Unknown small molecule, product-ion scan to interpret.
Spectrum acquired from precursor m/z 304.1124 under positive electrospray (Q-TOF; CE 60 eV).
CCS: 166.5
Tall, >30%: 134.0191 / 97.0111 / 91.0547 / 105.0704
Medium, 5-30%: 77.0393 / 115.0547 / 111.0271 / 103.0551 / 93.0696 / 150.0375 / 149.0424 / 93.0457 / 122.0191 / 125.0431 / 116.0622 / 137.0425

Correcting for [M+H]+, the parent compound comes out at 304.1124 - 1.0073 = 303.1051 Da.
45 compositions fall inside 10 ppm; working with C15H17N3O2S (+3.2 ppm; RDBE 9).
Given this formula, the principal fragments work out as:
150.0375 C8H8NS+, loss of C7H10N2O2
149.0424 C9H9S+, loss of C6H9N3O2
137.0425 C8H9S+, loss of C7H9N3O2
134.0191 C8H6S+, loss of C7H12N3O2
125.0431 C7H9S+, loss of C8H9N3O2
122.0191 C7H6S+, loss of C8H12N3O2
111.0271 C6H7S+, loss of C9H11N3O2
97.0111 C5H5S+, loss of C10H13N3O2
93.0457 C5H5N2+, loss of C10H13NO2S
Possible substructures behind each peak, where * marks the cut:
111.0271 *CCc1sccc1*
97.0111 *Cc1sccc1*
93.0457 *c1ccc(C)nn1
Everything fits Cc1ccc(C(=O)NCC2(C)OCCc3sccc32)nn1, a C15H17N3O2S molecule.
